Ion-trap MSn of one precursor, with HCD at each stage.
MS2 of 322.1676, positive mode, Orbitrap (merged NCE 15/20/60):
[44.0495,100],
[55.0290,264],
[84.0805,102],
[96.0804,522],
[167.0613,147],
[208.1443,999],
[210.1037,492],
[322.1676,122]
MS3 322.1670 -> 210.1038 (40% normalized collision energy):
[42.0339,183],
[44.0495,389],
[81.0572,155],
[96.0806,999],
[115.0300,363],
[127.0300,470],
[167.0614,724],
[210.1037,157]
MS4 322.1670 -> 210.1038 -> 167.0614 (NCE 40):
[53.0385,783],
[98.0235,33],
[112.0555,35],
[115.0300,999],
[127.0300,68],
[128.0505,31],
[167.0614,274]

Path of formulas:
C15H21FN5O2+ -(C5H8N2O)-> C10H13FN3O+ -(C2H5N)-> C8H8FN2O+
Question: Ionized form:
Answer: [M+H]+
Question: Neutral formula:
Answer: C15H20FN5O2
Question: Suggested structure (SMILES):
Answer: CC(C)c1noc(CN2CCC(Oc3ncc(F)cn3)CC2)n1
